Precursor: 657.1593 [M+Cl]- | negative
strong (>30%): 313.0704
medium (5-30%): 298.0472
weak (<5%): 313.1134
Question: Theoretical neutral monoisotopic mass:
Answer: 622.1898
Question: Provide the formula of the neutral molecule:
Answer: C29H34O15
Question: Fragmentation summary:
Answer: 298.0472 C16H10O6-
Question: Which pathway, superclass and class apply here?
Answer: Shikimates and Phenylpropanoids; Flavonoids; Flavones
Question: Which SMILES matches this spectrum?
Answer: COc1ccc(-c2cc(=O)c3c(O)c(OC)c(OC4OC(COC5OC(C)C(O)C(O)C5O)C(O)C(O)C4O)cc3o2)cc1
Question: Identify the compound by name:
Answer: Pectolinarin
Question: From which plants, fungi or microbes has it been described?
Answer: Cirsium japonicum, Linaria vulgaris, Cirsium rhinoceros, Linaria japonica, among others
Question: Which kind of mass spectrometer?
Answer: Orbitrap ID-X
Question: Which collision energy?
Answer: NCE 30%
